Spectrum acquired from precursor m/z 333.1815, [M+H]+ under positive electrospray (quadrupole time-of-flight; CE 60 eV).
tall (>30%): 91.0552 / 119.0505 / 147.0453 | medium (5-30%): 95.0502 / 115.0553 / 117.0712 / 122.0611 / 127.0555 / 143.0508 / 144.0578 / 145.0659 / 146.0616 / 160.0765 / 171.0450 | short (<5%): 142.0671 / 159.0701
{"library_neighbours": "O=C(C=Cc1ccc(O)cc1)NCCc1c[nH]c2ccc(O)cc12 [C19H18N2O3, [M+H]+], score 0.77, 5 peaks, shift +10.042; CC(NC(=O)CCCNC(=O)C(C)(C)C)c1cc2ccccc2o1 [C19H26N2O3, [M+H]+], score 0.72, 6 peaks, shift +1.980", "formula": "C18H24N2O4", "fragments": "147.0453 C9H7O2+, 119.0505 C8H7O+, 91.0552 C7H7+", "diagnostic_ions": "91.0552 = benzyl/tropylium", "groups": "ester, urea, benzene ring", "smiles": "N1C(=O)NC(c2ccc(OCCC)cc2)C(C(=O)OC(C)C)=C1C"}
